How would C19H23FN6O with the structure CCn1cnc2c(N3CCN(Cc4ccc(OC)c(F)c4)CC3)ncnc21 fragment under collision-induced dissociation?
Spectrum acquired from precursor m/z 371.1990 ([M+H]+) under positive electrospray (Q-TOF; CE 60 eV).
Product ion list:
m/z (Th) & Rel. Int. \\
77.039 & 13 \\
91.055 & 3 \\
96.038 & 8 \\
105.034 & 13 \\
109.045 & 5 \\
124.033 & 4 \\
139.056 & 100 \\
Ion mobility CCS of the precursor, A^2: 195.6
